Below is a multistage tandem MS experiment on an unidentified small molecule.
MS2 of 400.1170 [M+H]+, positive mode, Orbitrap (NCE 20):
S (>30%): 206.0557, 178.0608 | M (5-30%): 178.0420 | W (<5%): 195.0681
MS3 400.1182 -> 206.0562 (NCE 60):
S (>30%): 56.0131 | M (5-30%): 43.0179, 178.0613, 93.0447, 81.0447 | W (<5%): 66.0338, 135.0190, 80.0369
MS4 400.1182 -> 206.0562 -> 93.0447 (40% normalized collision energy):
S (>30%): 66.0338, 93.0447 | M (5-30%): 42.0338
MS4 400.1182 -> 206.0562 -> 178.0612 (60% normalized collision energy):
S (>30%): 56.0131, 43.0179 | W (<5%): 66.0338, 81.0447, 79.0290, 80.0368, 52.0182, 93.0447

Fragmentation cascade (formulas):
C19H19ClN5O3+ -(C10H11ClN2)-> C9H8N3O3+ -(CO)-> C8H8N3O2+
Which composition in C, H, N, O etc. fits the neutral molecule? C19H18ClN5O3. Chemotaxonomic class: Indoles and derivatives / Indoles. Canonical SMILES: Cc1nn(CC(=O)NCCc2c[nH]c3ccc(Cl)cc23)c(=O)c2noc(C)c12. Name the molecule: N-[2-(5-CHLORO-1H-INDOL-3-YL)ETHYL]-2-{3,4-DIMETHYL-7-OXO-6H,7H-[1,2]OXAZOLO[3,4-D]PYRIDAZIN-6-YL}ACETAMIDE.
